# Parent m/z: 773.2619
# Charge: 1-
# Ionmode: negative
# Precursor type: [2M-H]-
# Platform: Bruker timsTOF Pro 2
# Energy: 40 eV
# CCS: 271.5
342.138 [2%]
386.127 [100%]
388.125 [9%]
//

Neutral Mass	387.1350
Formula	C20H22ClN3O3
Precursor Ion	C40H43Cl2N6O6-
Fragments	386.127 C20H21ClN3O3-
Rdbe	11
Smiles	N1(C(=O)c2cnn(-c3ccc(C)c(Cl)c3)c2C2CC2)CCC(C(=O)O)CC1
